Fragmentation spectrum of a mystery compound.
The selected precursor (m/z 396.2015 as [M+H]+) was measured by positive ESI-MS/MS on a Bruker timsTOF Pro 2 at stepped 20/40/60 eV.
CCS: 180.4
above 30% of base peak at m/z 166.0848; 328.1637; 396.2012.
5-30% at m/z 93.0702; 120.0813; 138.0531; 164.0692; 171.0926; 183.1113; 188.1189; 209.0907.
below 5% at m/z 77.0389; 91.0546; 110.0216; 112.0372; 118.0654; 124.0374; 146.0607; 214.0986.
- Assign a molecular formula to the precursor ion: C19H25F3N5O+
- Going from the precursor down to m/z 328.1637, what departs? C3H4N2
- Which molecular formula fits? C19H24F3N5O
- Name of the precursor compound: 1-({4-[(1H-pyrazol-1-yl)methyl]phenyl}methyl)-3-[1-(2,2,2-trifluoroethyl)piperidin-4-yl]urea
- Resolved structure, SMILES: n1(Cc2ccc(CNC(=O)NC3CCN(CC(F)(F)F)CC3)cc2)cccn1
